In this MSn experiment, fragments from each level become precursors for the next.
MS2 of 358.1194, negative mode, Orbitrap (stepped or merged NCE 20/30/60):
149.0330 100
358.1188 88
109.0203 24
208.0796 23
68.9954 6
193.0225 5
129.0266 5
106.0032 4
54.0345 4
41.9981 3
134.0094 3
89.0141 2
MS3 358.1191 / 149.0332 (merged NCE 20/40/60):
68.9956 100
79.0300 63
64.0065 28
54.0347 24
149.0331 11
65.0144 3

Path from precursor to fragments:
C16H19F3N3OS-, minus C11H15NOS gives C5H4F3N2-
1. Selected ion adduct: [M-H]-
2. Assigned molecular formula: C16H20F3N3OS
3. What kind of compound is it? Azoles / Pyrazoles
4. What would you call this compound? Penthiopyrad
5. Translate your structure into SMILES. CC(C)CC(C)c1sccc1NC(=O)c1cn(C)nc1C(F)(F)F
